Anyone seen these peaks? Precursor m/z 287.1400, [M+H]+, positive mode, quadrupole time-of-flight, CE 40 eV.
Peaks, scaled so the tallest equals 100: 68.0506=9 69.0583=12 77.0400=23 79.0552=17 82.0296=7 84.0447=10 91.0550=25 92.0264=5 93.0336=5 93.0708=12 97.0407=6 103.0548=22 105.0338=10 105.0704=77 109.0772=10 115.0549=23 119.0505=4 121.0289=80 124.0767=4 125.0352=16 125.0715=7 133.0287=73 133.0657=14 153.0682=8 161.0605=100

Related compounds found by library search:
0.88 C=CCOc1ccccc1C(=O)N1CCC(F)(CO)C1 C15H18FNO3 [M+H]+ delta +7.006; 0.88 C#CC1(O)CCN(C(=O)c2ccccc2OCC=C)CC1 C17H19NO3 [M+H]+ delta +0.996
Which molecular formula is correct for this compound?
C16H18N2O3
Main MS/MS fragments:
161.0605 C10H9O2+, 121.0289 C7H5O2+, 105.0704 C8H9+
Assign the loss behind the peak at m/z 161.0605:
C6H10N2O
SMILES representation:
C=CCOc1ccccc1C(=O)N1CCC(O)(CC#N)C1
